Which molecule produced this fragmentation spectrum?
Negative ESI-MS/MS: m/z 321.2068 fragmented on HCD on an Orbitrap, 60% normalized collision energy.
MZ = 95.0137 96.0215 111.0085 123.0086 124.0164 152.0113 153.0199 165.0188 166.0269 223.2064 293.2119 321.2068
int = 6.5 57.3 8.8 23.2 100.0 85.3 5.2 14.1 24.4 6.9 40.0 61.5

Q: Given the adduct [M-H]-, what is the neutral mass? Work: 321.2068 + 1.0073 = 322.2141 Da.
How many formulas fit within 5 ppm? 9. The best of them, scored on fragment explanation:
C17H32F2OS -0.4 ppm, 81%
C19H30O4 -1.0 ppm, 99%
C13H31N4O3P +2.2 ppm, 15%
C12H30N6O2S -3.2 ppm, 28%
C12H27FN6O3 +3.8 ppm, 42%
With C19H30O4, the peak at m/z 96.0215 becomes C5H4O2-; with C17H32F2OS it stays unassigned.
Top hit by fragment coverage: C19H30O4 [-1.0 ppm, RDBE 5]
Annotated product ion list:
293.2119 C18H29O3-, loss of carbon monoxide (CO)
166.0269 C8H6O4-, loss of C11H23
152.0113 C7H4O4-, loss of C12H25
124.0164 C6H4O3-, loss of C13H25O
96.0215 C5H4O2-, loss of C14H25O2
Candidate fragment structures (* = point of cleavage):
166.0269 *CCC1=C(O)C(=O)C=C(O)C1=O
152.0113 *CC1=C(O)C(=O)C=C(O)C1=O
The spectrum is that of Rapanone, C19H30O4, SMILES C(CCCCCCCC)CCCCC1=C(O)C(=O)C=C(O)C1=O.
Natural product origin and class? Polyketides; Aromatic polyketides
